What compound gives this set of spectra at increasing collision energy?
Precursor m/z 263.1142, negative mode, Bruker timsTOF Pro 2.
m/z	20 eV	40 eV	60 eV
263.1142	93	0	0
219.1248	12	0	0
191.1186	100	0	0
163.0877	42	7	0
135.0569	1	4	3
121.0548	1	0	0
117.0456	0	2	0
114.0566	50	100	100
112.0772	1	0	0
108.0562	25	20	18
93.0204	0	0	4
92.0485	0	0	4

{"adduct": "[M-H]-", "fragments": "219.1248 C11H15N4O-; 114.0566 C5H8NO2-; 108.0562 C5H6N3-", "formula": "C12H16N4O3", "smiles": "O=C(O)C1CCCN1C(=O)Cn1cc(C2CC2)nn1"}
